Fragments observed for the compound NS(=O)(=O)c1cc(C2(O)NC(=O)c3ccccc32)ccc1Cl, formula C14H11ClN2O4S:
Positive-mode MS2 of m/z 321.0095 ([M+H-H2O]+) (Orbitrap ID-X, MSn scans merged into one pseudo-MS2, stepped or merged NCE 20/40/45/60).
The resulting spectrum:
abundant [above 30% of base peak]: 150.0462 177.0572 [C13H7N+] 240.0207 [C14H7ClNO+] 321.0092 [C14H10ClN2O3S+]
less abundant [5-30%]: 194.0599 [C13H8NO+] 206.0599 [C14H8NO+] 212.0259 [C13H7ClN+] 230.0364 [C13H9ClNO+]
low abundance [below 5%]: 98.0150 130.0286 [C8H4NO+] 151.0415
